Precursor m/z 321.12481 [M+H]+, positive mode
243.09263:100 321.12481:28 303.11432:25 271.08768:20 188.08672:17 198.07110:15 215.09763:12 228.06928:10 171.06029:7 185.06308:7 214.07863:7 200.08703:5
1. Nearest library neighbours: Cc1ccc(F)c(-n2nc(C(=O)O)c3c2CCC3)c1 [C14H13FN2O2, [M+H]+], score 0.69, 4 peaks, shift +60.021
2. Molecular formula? C16H17FN2O4
3. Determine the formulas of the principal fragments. 303.11432 C16H16FN2O3+; 271.08768 C15H12FN2O2+; 243.09263 C14H12FN2O+; 228.06928 C13H9FN2O+; 215.09763 C13H12FN2+
4. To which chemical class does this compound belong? Benzenoids > Benzene and substituted derivatives > Halobenzenes
5. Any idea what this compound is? methyl 4-(3-fluorophenyl)-3,6-dihydroxy-6-methyl-4,5,6,7-tetrahydro-1H-indazole-5-carboxylate
6. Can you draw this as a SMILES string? C1c2[nH][nH]c(=O)c2C(c2cccc(F)c2)C(C(=O)OC)C1(C)O
7. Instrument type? Orbitrap ID-X
8. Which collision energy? NCE 20/30/60 merged
